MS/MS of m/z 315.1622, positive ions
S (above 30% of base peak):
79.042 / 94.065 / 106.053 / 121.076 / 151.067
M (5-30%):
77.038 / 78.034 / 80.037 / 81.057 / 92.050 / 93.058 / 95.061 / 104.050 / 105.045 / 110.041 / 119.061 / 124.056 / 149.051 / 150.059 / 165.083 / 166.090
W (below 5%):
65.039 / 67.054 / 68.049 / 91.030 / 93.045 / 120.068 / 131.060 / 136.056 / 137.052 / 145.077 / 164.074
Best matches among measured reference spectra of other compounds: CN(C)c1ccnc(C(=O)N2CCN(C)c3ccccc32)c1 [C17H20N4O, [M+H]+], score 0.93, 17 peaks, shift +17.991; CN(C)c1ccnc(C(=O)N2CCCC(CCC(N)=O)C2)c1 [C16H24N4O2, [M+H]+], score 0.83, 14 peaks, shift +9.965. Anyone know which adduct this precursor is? [M+H]+. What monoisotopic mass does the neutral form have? 314.1543. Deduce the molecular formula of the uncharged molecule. C17H19FN4O. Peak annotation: 166.090 C9H11FN2+; 165.083 C9H10FN2+; 151.067 C8H8FN2+; 121.076 C7H9N2+; 106.053 C6H6N2+. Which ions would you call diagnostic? 77.038 = phenyl. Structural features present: amide; aniline nitrogen; benzene ring; pyridine; aryl fluoride. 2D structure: CN(C)c1ccnc(C(=O)N2CCN(C)c3ccc(F)cc32)c1. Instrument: Bruker timsTOF Pro 2. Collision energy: 60 eV. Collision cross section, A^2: 168.8.
